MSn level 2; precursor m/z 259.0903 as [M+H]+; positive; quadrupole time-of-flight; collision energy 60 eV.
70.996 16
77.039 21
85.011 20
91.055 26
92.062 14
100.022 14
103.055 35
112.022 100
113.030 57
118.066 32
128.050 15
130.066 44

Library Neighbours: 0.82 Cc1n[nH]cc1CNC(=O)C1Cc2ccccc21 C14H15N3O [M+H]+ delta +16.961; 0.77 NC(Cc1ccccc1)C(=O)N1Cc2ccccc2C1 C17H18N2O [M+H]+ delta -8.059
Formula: C14H14N2OS
Fragments: 130.066 C9H8N+, 128.050 C9H6N+, 118.066 C8H8N+, 113.030 C5H7NS+, 112.022 C5H6NS+, 103.055 C8H7+, 91.055 C7H7+, 77.039 C6H5+
Diagnostic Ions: 91.055 = benzyl/tropylium; 77.039 = phenyl
Rdbe: 9
Groups: amide, benzene ring, thiazole
Smiles: c12ccccc1CC2C(=O)NCc1scnc1C
Name: N-[(4-methyl-1,3-thiazol-5-yl)methyl]bicyclo[4.2.0]octa-1,3,5-triene-7-carboxamide
